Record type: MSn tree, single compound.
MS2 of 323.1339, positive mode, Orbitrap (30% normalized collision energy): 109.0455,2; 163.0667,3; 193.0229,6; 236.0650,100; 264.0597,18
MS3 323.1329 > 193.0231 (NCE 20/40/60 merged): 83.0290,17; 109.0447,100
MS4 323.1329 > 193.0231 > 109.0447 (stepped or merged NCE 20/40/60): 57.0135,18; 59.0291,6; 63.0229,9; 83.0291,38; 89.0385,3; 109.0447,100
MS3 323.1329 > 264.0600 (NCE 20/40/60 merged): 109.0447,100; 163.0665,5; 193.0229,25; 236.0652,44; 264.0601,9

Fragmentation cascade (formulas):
C15H20FN4OS+ -(C6H14N2O)-> C9H6FN2S+ -(C2N2S)-> C7H6F+
C15H20FN4OS+ -(C3H9N)-> C12H11FN3OS+
adduct	[M+H]+
formula	C15H19FN4OS
smiles	CC(C)NC(=O)CN(C)c1nnc(Cc2ccc(F)cc2)s1
